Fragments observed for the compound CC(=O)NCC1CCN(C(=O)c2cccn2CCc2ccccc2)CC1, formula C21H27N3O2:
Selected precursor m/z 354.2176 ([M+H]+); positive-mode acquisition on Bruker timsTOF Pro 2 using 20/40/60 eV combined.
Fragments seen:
103.0546   0.104, 105.0701   0.364, 131.0495   0.178, 170.0968   0.177, 180.0813   0.103, 183.1133   0.122, 198.0918   1.000, 354.2180   0.112
